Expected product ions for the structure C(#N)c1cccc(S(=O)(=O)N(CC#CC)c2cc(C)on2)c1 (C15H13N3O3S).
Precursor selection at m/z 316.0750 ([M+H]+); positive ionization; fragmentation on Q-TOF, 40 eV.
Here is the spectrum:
tall: 102.034 [C7H4N+]. medium: 98.048 [C4H6N2O+]	107.061 [C6H7N2+]	130.040	135.056 [C7H7N2O+]	169.040. short: 120.045 [C7H6NO+]	165.996 [C7H4NO2S+].
CCS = 169.2
